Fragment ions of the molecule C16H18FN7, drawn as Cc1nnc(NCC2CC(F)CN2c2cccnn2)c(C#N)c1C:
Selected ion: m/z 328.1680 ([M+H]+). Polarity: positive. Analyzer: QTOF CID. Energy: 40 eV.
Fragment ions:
STRONG, > 30 %: [160.088 180.094]
MEDIUM, 5–30 %: [132.057 134.072 187.099 213.114]
WEAK, ≤ 5 %: [108.056 120.058 133.077 149.083 172.088 185.083]
Collision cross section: 175.9
